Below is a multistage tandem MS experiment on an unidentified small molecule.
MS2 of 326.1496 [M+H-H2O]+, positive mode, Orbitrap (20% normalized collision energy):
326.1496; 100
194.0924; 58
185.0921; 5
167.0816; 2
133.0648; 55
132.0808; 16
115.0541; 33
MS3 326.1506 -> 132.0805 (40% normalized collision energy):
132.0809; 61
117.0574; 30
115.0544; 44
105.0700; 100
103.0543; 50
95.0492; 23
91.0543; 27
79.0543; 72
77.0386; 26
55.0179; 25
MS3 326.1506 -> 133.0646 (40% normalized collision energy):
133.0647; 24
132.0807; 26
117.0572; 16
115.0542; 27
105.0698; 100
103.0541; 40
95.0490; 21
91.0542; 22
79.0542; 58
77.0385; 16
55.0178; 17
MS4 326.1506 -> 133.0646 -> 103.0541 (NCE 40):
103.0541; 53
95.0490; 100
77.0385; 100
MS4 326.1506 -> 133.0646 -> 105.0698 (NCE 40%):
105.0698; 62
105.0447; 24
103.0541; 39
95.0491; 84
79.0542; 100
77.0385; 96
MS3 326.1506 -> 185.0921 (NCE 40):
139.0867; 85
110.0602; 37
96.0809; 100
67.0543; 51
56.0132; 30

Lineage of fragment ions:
C18H20N3O3+ -(C9H10N2O3)-> C9H10N+
C18H20N3O3+ -(C9H11N3O2)-> C9H9O+ -(CH2O)-> C8H7+
C18H20N3O3+ -(C9H11N3O2)-> C9H9O+ -(CO)-> C8H9+
Q: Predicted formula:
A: C18H21N3O4
Q: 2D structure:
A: O=C(CN1C(=O)NC2(CCCC2)C1=O)NC1c2ccccc2CC1O
